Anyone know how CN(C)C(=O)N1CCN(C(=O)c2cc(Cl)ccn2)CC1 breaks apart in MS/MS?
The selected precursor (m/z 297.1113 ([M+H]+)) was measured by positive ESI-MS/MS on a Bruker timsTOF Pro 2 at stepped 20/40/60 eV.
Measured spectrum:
tall [over 30%]: 72.0447 [C3H6NO+]	111.9952 [C5H3ClN+]	252.0544 [C11H11ClN3O2+]	297.1118 [C13H18ClN4O2+]
medium [5 to 30%]: 76.0185 [C5H2N+]	139.9903 [C6H3ClNO+]
